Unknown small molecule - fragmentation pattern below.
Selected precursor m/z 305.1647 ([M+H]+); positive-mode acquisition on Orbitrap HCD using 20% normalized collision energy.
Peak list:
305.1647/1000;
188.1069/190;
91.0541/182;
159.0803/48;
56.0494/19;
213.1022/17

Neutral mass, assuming [M+H]+: 305.1647 - 1.0073 = 304.1574 Da.
Entry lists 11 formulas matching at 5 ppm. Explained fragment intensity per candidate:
C20H20N2O -0.5 ppm, 100%
C10H18F2N8O +0.9 ppm, 100%
C12H22ClFN6 -1.4 ppm, 100%
C17H21FN2O2 -4.2 ppm, 100%
Parsimony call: C20H20N2O (-0.5 ppm, RDBE 12) beats C10H18F2N8O, which covers the fragments equally but needs more heteroatom kinds.
Interpreting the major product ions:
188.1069 C12H14NO+, loss of C8H7N
159.0803 C11H11O+, loss of C9H10N2
91.0541 C7H7+, loss of C13H14N2O; benzyl/tropylium
Cleaved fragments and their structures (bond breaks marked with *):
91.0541 *Cc1ccccc1
Record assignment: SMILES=N#CC1OC2(CCN(Cc3ccccc3)CC2)c2ccccc21; formula=C20H20N2O
